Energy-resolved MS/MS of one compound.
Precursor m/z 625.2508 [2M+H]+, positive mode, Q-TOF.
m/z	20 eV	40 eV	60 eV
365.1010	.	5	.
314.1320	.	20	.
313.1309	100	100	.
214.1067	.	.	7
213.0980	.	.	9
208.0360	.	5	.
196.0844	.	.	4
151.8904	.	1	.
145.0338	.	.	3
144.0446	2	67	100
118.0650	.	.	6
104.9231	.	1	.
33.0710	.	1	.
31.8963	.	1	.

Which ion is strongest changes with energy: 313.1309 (C16H17N4O3+) at the low end, 144.0446 (C9H6NO+) at the high end.
Anyone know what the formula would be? C16H16N4O3. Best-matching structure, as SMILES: O=C(NC1COCC1Oc1cn[nH]c1)c1ccc2cc[nH]c2c1.
